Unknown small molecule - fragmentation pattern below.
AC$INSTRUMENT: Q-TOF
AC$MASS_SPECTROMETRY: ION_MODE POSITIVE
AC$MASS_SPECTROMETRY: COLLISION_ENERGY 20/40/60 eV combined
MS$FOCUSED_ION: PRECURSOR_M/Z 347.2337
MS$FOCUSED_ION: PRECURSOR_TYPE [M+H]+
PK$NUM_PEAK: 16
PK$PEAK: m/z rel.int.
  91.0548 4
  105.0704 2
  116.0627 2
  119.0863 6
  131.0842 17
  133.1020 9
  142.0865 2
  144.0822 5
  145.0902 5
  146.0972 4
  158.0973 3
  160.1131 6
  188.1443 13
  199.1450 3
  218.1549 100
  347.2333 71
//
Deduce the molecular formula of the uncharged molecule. C20H30N2O3. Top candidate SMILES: O1CC(C)N(CCC(=O)N2CCOCC2)CC1c1cc(C)ccc1C.
